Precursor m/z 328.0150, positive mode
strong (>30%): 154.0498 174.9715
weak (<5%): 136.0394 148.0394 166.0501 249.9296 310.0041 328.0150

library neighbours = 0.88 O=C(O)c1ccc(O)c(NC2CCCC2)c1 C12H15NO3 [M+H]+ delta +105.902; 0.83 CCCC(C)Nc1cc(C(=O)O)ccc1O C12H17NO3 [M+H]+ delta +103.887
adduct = [M+H]+
formula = C14H11Cl2NO4
precursor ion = C14H12Cl2NO4+
fragments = 310.0041 C14H10Cl2NO3+, 174.9715 C7H5Cl2O+, 154.0498 C7H8NO3+
groups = carboxylic acid, phenol, aniline nitrogen, benzene ring, aryl chloride
smiles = O=C(O)c1ccc(NCc2cc(Cl)cc(Cl)c2O)cc1O
instrument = Orbitrap ID-X
collision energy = 15% (normalized)
